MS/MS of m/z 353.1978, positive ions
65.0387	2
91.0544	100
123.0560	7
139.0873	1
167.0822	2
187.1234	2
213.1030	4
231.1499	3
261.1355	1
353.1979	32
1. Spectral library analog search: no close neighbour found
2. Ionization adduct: [M+H]+
3. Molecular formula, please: C20H24N4O2
4. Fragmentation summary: 213.1030 C13H13N2O+; 123.0560 C6H7N2O+; 91.0544 C7H7+
5. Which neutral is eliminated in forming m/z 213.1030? C7H12N2O
6. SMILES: CCc1c(C(=O)N2CCCC3C(=O)NCC32)cnn1Cc1ccccc1
7. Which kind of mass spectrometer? Bruker timsTOF Pro 2
8. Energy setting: stepped 20/40/60 eV
9. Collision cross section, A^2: 191.6
